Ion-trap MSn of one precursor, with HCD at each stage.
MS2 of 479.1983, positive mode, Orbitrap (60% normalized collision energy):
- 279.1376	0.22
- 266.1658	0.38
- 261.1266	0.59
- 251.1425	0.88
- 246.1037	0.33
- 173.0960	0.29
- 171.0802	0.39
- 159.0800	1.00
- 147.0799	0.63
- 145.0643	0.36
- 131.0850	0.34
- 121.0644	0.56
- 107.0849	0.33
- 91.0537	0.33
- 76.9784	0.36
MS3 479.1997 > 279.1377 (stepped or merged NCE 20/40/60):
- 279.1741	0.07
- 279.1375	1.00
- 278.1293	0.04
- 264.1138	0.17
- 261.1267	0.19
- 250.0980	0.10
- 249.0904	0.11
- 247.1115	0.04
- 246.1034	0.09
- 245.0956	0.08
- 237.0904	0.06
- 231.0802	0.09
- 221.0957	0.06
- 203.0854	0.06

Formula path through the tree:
C26H33ClFO5+ -(C7H14ClFO3)-> C19H19O2+
1. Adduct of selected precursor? [M+H]+
2. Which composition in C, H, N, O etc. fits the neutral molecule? C26H32ClFO5
3. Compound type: Pregnane steroids
4. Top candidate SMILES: CCCC(=O)OC1(C(=O)CCl)C(C)CC2C3CCC4=CC(=O)C=CC4(C)C3(F)C(=O)CC21C
5. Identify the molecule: clobetasone butyrate
